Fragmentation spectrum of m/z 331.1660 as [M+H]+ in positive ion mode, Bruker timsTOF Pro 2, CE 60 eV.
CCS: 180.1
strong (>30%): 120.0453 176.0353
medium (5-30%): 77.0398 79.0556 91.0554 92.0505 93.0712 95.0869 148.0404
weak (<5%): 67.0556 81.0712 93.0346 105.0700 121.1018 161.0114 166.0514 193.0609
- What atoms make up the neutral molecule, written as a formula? C18H22N2O4
- Identify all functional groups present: amide, benzene ring
- Which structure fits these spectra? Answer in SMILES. Cn1c(=O)oc2c(C(=O)NC3CCOC4(CCCC4)C3)cccc21
